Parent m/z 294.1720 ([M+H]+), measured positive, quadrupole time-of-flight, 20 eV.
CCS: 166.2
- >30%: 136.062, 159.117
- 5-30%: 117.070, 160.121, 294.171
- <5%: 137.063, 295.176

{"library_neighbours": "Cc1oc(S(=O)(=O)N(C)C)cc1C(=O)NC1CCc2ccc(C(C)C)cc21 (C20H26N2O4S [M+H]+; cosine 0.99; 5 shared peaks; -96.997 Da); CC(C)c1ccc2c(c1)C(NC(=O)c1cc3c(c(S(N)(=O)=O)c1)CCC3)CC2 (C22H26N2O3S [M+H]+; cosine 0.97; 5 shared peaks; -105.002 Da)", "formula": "C17H19N5", "groups": "benzene ring", "smiles": "c12ccccc1CCC(C)(C)C2Nc1nccn2cnnc12"}
